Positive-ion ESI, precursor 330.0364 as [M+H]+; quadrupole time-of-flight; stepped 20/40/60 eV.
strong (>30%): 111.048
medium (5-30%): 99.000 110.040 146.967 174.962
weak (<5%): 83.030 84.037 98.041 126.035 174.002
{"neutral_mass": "329.0289", "precursor_ion": "C14H14ClFNO3S+", "fragments": "174.962 C6H4ClO2S+, 174.002 C6H5FNO2S+, 146.967 C5H4ClOS+, 110.040 C6H5FN+, 99.000 C5H4Cl+", "formula": "C14H13ClFNO3S", "rdbe": "8", "groups": "aniline nitrogen; sulfonamide; benzene ring; aryl fluoride; aryl chloride", "smiles": "CCOc1ccc(Cl)cc1S(=O)(=O)Nc1ccc(F)cc1", "name": "5-chloro-2-ethoxy-N-(4-fluorophenyl)benzene-1-sulfonamide"}
